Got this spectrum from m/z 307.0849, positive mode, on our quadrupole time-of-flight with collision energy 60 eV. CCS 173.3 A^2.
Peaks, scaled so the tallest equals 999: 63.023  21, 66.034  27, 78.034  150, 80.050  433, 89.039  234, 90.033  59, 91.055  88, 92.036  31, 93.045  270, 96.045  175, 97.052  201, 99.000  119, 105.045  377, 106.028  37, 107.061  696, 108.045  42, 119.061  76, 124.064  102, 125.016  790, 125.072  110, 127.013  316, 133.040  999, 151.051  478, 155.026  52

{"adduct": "[M+H]+", "formula": "C15H15ClN2O3", "groups": "amide, methoxy, benzene ring, pyridine, aryl chloride", "smiles": "COc1cccc(Cl)c1CC(=O)Nc1c[nH]c(=O)c(C)c1", "name": "2-(2-chloro-6-methoxyphenyl)-N-(5-methyl-6-oxo-1,6-dihydropyridin-3-yl)acetamide"}
